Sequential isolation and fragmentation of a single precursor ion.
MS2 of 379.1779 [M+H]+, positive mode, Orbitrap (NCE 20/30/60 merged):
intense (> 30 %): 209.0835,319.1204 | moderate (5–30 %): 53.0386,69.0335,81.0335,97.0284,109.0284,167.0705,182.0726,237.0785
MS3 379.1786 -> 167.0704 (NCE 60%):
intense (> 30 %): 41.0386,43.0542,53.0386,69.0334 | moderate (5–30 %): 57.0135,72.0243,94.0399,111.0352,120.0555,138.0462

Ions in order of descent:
C18H24FN4O4+ -(C9H13FN4O)-> C9H11O3+
Determine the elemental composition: C18H23FN4O4. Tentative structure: Cc1nc(N2CCN(C(=O)c3ccc(COC(C)C)o3)CC2)[nH]c(=O)c1F.
